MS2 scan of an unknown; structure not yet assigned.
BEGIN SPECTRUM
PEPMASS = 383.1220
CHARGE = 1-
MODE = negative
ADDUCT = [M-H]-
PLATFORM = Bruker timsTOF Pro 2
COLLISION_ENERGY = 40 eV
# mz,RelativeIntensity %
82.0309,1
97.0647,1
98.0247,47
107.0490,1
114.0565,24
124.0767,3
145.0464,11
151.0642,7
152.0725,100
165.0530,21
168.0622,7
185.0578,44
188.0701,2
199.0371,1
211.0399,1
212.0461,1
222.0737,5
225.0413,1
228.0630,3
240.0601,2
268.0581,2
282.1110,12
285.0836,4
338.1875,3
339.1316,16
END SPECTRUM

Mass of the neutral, [M-H]- basis: 383.1220 + 1.0073 = 384.1293 Da
Elemental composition C18H19F3N2O4 (-1.1 ppm, RDBE 9), picked from 135 formulas within 10 ppm.
Subformula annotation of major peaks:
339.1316 C17H18F3N2O2-, loss of carbon dioxide (CO2)
285.0836 C16H11F2N2O-, loss of C2H7FO3
282.1110 C15H15F3NO-, loss of C3H3NO3
222.0737 C12H10F2NO-, loss of C6H8FNO3
185.0578 C10H8F3-, loss of C8H10N2O4
168.0622 C9H8F2N-, loss of C9H10FNO4
151.0642 C8H9NO2-, loss of C10H9F3NO2
114.0565 C5H8NO2-, loss of C13H10F3NO2
98.0247 C4H4NO2-, loss of C14H14F3NO2
Our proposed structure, CN1C(=O)CC(C(=O)N2CCC(C(=O)O)C2)C1c1ccc(C(F)(F)F)cc1, matches the formula C18H19F3N2O4.
